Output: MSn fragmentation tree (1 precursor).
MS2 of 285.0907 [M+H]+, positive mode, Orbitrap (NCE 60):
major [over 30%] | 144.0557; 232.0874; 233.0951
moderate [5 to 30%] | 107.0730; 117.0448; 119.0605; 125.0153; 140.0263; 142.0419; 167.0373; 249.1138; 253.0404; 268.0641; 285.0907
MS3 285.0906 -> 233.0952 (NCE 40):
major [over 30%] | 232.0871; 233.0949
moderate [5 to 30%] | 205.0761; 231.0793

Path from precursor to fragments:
C15H14ClN4+ -(ClH3N)-> C15H11N3+
Give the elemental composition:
C15H13ClN4
What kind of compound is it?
Diazanaphthalenes / Benzodiazines
Proposed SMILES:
Cc1ccc(Nc2nc(N)c3ccccc3n2)cc1Cl
Annotated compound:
RPW-24
